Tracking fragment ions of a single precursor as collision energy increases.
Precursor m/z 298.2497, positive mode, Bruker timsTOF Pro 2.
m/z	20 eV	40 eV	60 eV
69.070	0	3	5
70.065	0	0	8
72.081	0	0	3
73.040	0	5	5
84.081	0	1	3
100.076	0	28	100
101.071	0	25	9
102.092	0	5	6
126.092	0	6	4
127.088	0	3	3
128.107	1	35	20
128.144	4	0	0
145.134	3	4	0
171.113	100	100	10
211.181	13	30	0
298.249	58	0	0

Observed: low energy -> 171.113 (C8H15N2O2+) base peak; high energy -> 100.076 (C5H10NO+) base peak.
ADDUCT: [M+H]+
FRAGMENTS: 211.181 C12H23N2O+, 171.113 C8H15N2O2+, 128.107 C7H14NO+, 101.071 C4H9N2O+, 100.076 C5H10NO+
FORMULA: C16H31N3O2
SMILES: CCC1CCC(NC(=O)NCCCN2CCOCC2)CC1
NAME: 3-(4-ethylcyclohexyl)-1-[3-(morpholin-4-yl)propyl]urea
